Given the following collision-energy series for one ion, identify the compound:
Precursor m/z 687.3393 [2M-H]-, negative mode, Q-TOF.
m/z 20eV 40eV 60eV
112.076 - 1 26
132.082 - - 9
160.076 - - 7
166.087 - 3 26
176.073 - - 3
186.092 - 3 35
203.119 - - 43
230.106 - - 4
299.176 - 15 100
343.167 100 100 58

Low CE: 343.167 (C19H23N2O4-) most intense. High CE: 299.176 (C18H23N2O2-) most intense.
Q: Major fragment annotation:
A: 343.167 C19H23N2O4-; 299.176 C18H23N2O2-; 203.119 C12H15N2O-; 186.092 C12H12NO-; 166.087 C9H12NO2-; 112.076 C6H10NO-
Q: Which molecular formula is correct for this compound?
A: C19H24N2O4
Q: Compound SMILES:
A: CC(NC(=O)C1CCCC1)C(=O)N1CCc2c(cccc2C(=O)O)C1
